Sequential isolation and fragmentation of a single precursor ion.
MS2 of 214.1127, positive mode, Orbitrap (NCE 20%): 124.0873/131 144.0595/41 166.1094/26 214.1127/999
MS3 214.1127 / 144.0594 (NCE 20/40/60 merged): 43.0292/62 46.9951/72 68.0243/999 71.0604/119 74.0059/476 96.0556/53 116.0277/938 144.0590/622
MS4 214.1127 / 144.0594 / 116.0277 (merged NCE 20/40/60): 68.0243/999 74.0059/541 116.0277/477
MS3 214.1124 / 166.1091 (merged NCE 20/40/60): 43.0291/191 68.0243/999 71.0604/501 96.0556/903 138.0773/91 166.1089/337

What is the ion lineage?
C8H16N5S+, minus CH4S gives C7H12N5+
ADDUCT	[M+H]+
FORMULA	C8H15N5S
CLASS	Organoheterocyclic compounds > Triazines > 1,3,5-triazines
SMILES	CCNc1nc(NCC)nc(SC)n1
NAME	Simetryn
